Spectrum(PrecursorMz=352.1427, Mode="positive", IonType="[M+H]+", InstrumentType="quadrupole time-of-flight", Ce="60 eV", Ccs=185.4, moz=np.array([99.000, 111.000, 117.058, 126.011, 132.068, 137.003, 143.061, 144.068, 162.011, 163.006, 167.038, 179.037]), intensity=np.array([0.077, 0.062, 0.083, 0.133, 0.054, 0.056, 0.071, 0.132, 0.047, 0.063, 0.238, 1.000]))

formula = C17H22ClN3O3
smiles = Cn1c(CNCC(C(=O)O)C2CCOCC2)nc2ccc(Cl)cc21
